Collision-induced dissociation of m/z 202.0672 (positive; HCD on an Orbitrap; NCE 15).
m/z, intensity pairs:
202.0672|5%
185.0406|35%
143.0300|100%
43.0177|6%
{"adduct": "[M+H]+", "formula": "C9H9F2NO2", "precursor_ion": "C9H10F2NO2+", "smiles": "NC(CC(=O)O)c1ccc(F)cc1F"}
